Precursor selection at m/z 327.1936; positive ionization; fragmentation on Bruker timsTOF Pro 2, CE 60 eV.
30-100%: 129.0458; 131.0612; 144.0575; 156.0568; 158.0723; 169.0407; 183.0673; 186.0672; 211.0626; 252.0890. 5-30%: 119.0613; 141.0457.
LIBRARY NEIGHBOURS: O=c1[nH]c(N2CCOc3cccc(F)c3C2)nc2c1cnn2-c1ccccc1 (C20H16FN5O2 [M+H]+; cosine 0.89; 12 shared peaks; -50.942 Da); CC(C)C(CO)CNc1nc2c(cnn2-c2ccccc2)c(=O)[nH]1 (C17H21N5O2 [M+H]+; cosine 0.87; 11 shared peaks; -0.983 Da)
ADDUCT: [M+H]+
CANDIDATE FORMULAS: C17H22N6O (+2.5 ppm), C13H28ClFN4O2 (-6.6 ppm), C19H31ClS (+8.7 ppm), C11H27ClN6O3 (+9.2 ppm); 33 CHNOPSFCl formulas within 10 ppm
FORMULA: C17H22N6O
PRECURSOR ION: C17H23N6O+
FRAGMENTS: 252.0890 C13H10N5O+; 211.0626 C11H7N4O+; 183.0673 C10H7N4+
SMILES: CC(C)CC(CN)Nc1nc2c(cnn2-c2ccccc2)c(=O)[nH]1
